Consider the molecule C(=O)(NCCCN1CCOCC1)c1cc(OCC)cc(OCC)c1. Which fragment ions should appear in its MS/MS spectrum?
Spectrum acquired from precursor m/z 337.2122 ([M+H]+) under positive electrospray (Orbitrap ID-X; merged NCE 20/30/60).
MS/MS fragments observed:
minor (0-5%): 137.0593,165.0544
intermediate (5-30%): 134.0961,136.0514,183.1012
dominant (30-100%): 193.0855,250.1437,337.2123
